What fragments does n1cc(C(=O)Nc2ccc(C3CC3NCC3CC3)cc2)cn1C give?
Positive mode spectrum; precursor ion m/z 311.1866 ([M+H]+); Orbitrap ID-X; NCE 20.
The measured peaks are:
"83.0600","20" <C4H7N2+>
"109.0393","41" <C5H5N2O+>
"158.0598","3" <C10H8NO+>
"240.1135","100" <C14H14N3O+>
